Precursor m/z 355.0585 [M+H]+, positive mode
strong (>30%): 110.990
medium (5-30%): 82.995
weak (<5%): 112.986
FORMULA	C15H15FN2O3S2
PRECURSOR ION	C15H16FN2O3S2+
NAME	1-(4-fluorobenzenesulfonyl)-4-(thiophene-3-carbonyl)piperazine
SMILES	O=C(c1ccsc1)N1CCN(S(=O)(=O)c2ccc(F)cc2)CC1
INSTRUMENT	Bruker timsTOF Pro 2
COLLISION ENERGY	60 eV
CCS	176.5
